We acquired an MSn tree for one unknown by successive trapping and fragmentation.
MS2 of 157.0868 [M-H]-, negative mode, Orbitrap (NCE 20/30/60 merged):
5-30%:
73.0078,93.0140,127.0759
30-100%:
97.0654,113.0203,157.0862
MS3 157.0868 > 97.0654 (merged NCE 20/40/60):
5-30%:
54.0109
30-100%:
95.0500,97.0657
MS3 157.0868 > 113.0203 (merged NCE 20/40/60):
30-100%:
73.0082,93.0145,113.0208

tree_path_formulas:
C8H13O3- -(C2H4O2)-> C6H9O-
{"formula": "C8H14O3", "smiles": "CC(C)CC1(C(=O)O)COC1"}
